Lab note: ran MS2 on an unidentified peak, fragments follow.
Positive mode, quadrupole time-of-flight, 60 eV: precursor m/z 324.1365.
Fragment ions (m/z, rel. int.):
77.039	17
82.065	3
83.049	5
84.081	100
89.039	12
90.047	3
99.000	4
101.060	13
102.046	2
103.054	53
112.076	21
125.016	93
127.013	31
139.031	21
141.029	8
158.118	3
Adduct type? [M+H]+
Formula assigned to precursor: C17H23ClNO3+
Which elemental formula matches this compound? C17H22ClNO3
Inferred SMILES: CCOC(=O)C1CCCN(C(=O)CCc2ccc(Cl)cc2)C1
Name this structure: ethyl 1-[3-(4-chlorophenyl)propanoyl]piperidine-3-carboxylate
